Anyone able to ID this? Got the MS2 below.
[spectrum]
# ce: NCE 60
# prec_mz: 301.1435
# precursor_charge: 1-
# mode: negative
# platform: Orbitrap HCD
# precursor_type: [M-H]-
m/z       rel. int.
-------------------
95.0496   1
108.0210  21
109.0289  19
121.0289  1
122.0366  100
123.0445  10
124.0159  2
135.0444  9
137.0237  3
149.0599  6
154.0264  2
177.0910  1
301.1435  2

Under [M-H]-, neutral M equals 301.1435 + 1.0073 = 302.1508 Da.
13 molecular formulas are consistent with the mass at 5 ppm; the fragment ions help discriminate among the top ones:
C12H23N4O3P 0.0 ppm, 99%
C11H19FN6O3 +1.7 ppm, 99%
C18H22O4 -3.4 ppm, 100%
C16H21F3O2 +4.7 ppm, 96%
Parsimony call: C18H22O4 (-3.4 ppm, RDBE 8) beats C12H23N4O3P, which covers the fragments equally but needs more heteroatom kinds.
Reading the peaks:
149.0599 C9H9O2-, loss of C9H12O2
135.0444 C8H7O2-, loss of C10H14O2
123.0445 C7H7O2-, loss of C11H14O2
122.0366 C7H6O2-, loss of C11H15O2
109.0289 C6H5O2-, loss of C12H16O2
108.0210 C6H4O2-, loss of C12H17O2
Structure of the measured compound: Masoprocol, C18H22O4, CC(Cc1ccc(O)c(O)c1)C(C)Cc1ccc(O)c(O)c1.
Assign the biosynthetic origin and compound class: Shikimates and Phenylpropanoids; Lignans
